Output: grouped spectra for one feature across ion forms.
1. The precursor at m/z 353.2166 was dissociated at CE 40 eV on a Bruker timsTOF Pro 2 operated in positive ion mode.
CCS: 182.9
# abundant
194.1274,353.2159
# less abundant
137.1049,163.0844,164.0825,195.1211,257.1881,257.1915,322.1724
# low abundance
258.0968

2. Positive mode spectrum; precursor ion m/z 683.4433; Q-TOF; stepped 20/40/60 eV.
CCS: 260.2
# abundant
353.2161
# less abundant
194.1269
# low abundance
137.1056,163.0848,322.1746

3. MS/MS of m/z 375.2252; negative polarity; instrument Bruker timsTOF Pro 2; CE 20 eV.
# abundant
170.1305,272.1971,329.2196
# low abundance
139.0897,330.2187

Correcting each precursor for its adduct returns 330.2274 from 353.2166 as [M+Na]+, 330.2270 from 683.4433 as [2M+Na]+, 330.2270 from 375.2252 as [M+HCOO]-.
- What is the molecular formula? C15H30N4O4
- Dominant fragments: from the [M+HCOO]- precursor, 329.2196 C15H29N4O4-, 170.1305 C8H16N3O-
- Structure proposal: CNC(=O)NCC1CCCCN1C(=O)NC(CCOC)COC
